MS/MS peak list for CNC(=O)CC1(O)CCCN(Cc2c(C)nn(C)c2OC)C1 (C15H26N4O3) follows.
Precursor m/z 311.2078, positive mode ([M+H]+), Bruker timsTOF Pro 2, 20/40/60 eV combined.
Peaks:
95.0608 : 6 C5H7N2+
123.0558 : 20 C6H7N2O+
124.0634 : 21 C6H8N2O+
139.0872 : 100 C7H11N2O+
CCS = 172.5
